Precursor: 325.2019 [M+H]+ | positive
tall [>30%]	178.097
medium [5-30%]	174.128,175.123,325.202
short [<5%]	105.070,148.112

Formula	C19H24N4O
Fragments	178.097 C9H12N3O+, 175.123 C11H15N2+, 174.128 C12H16N+
Smiles	O=c1c(N2CCN(CCc3ccccc3)CC2)nccn1C1CC1
Name	1-cyclopropyl-3-[4-(2-phenylethyl)piperazin-1-yl]-1,2-dihydropyrazin-2-one
Instrument	Orbitrap ID-X
Collision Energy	NCE 30
